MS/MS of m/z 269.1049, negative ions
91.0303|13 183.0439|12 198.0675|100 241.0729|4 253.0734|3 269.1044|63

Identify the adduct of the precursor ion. [M-H]-. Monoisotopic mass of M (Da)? 270.1117. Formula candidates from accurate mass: C11H23FO2S2 (-0.6 ppm), C9H17F3N4S (-1.6 ppm), C14H14N4O2 (+1.9 ppm), C12H19N2O3P (-4.3 ppm), C9H14F4N4O (+6.7 ppm); 22 CHNOPSFCl formulas within 10 ppm. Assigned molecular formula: C14H14N4O2. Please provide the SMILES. O(C)c1ccc(N(CC)C(=O)c2cc(C#N)c[nH]2)cn1. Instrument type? Bruker timsTOF Pro 2. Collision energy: 20 eV. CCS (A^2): 164.9.
